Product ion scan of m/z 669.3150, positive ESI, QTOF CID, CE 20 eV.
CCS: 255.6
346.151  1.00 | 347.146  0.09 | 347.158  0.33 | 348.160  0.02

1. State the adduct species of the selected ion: [2M+Na]+
2. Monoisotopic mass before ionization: 323.1634
3. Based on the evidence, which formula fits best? C19H21N3O2
4. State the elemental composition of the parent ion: C38H42N6NaO4+
